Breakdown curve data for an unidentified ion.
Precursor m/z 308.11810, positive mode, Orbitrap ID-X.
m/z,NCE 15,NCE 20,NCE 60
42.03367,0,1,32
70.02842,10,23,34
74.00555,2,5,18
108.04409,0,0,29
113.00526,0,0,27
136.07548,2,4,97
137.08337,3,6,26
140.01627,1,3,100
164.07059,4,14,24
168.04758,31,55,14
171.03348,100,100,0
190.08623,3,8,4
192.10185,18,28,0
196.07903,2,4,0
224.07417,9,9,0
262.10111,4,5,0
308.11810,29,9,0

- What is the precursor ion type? [M+H]+
- Annotated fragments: 192.10185 C11H14NO2+; 171.03348 C5H7N4OS+; 168.04758 C8H10NOS+; 164.07059 C9H10NO2+; 137.08337 C8H11NO+; 136.07548 C8H10NO+; 108.04409 C6H6NO+; 74.00555 C2H4NS+
- Molecular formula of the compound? C13H17N5O2S
- Suggested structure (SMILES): CCOc1ccc(NC(=O)C(C)Sc2nnnn2C)cc1
